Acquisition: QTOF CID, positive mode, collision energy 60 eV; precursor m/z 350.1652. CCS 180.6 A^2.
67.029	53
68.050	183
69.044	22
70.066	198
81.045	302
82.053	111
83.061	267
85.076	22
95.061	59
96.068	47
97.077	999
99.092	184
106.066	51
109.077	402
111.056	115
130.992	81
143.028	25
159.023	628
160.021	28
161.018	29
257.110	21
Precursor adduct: [M+H]+. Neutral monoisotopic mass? 349.1572. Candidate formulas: C16H23N5O2S (+1.9 ppm), C13H21F2N5O4 (+5.0 ppm), C10H26Cl2FN7O (+5.5 ppm), C21H23N3S (-9.6 ppm); 53 CHNOPSFCl formulas within 10 ppm. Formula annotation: C16H23N5O2S. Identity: 1-[(1-ethyl-1H-pyrazol-4-yl)sulfonyl]-4-[2-(pyridin-4-yl)ethyl]piperazine. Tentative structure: c1c(S(=O)(=O)N2CCN(CCc3ccncc3)CC2)cnn1CC.
